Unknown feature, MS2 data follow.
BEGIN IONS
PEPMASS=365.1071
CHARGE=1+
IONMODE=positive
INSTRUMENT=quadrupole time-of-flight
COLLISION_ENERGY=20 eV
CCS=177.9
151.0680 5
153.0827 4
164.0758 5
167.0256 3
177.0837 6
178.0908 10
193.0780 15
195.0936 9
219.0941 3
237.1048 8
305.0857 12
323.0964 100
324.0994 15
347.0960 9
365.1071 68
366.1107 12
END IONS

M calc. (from [M+H]+): 365.1071 - 1.0073 = 364.0998 Da
Taking C18H18ClFN2O3 from the 130 candidates at 10 ppm (+2.3 ppm error, RDBE 10).
Annotated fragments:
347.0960 C18H17ClFN2O2+, loss of water (H2O)
323.0964 C16H17ClFN2O2+, loss of C2H2O
305.0857 C16H15ClFN2O+, loss of C2H4O2
178.0908 C10H11FN2+, loss of C8H8ClO3
153.0827 C8H10FN2+, loss of C10H9ClO3
Cleaved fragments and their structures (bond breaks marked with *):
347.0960 *C(COc1ccccc1Cl)CN1CCC(=O)Nc2cc(F)ccc21
323.0964 *CN(CC(O)COc1ccccc1Cl)c1ccc(F)cc1N*
The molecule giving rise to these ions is O=C1CCN(CC(O)COc2ccccc2Cl)c2ccc(F)cc2N1 (C18H18ClFN2O3).
